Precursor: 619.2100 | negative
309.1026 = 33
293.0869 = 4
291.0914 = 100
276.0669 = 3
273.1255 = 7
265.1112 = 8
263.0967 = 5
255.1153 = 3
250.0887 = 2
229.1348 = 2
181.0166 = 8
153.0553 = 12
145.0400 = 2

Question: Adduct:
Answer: [2M-H]-
Question: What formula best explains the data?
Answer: C15H19ClN2O3
Question: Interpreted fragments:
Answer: 291.0914 C15H16ClN2O2-; 181.0166 C8H6ClN2O-; 153.0553 C8H9O3-
Question: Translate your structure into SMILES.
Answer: CC(NC(=O)C1CCC(C(=O)O)CC1)c1ccc(Cl)cn1
Question: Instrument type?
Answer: Bruker timsTOF Pro 2
Question: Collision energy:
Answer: 60 eV
Question: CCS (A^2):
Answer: 251.7
